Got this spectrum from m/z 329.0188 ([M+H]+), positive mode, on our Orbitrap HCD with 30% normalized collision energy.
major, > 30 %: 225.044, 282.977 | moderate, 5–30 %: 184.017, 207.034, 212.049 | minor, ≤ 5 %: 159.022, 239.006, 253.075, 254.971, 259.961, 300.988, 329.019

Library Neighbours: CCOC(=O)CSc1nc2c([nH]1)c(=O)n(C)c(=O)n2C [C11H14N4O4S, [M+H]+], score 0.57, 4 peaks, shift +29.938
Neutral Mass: 328.0122
Formula: C11H12N4O2S3
Fragments: 282.977 C9H7N4OS3+
Neutral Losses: C2H6O (ethanol) to 282.977
Smiles: CCOC(=O)c1cnc(SC)nc1Sc1nnc(C)s1
